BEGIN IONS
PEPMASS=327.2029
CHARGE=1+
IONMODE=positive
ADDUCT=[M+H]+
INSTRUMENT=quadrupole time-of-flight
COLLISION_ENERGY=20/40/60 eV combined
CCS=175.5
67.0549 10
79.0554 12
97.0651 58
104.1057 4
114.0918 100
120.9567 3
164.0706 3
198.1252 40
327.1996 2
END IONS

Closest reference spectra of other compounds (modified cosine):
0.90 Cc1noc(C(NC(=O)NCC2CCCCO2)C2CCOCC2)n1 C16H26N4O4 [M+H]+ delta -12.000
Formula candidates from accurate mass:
C15H26N4O4 (+0.7 ppm), C13H28F2N4OS (+1.3 ppm), C16H22N8 (-3.4 ppm), C18H28ClFN2 (+9.6 ppm), C17H30ClF3 (-9.8 ppm); 25 CHNOPSFCl formulas within 10 ppm
What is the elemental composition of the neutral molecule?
C15H26N4O4
Which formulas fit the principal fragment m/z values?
198.1252 C9H16N3O2+, 114.0918 C6H12NO+, 97.0651 C6H9O+, 79.0554 C6H7+, 67.0549 C5H7+
What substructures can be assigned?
methoxy, urea
Elucidated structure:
CCC(COC)NC(=O)NC(c1nc(C)no1)C1CCOCC1
